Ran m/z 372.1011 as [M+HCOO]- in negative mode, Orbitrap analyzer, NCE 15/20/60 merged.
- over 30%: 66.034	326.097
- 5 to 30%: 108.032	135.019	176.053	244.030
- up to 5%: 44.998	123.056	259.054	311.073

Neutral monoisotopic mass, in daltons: 327.1041. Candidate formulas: C9H15F6N3O3 (+3.5 ppm), C15H16F3N3S (+3.7 ppm), C17H17N3O2S (-3.8 ppm); 31 CHNOPSFCl formulas within 5 ppm. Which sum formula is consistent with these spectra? C17H17N3O2S. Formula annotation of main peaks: 326.097 C17H16N3O2S-; 135.019 C6H3N2O2-; 66.034 C4H4N-. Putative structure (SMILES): COc1ccc(NC(=O)CC(c2ccsc2)n2cccc2)cn1.
